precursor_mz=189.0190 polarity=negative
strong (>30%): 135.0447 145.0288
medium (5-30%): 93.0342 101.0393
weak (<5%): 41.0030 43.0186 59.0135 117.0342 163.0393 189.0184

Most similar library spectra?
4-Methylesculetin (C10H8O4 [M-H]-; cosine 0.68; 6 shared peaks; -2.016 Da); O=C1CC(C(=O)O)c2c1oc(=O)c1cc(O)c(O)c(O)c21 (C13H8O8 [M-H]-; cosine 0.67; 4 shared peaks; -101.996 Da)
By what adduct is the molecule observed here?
[M-H]-
Elemental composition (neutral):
C10H6O4
Is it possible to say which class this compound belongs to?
Benzopyrans / 1-benzopyrans
Structural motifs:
carboxylic acid; benzene ring
Proposed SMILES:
O=C(O)c1cc(=O)c2ccccc2o1
Identified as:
chromocarb
Instrument:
Orbitrap ID-X, MSn scans merged into one pseudo-MS2
Energy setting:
merged NCE 15/20/40/60
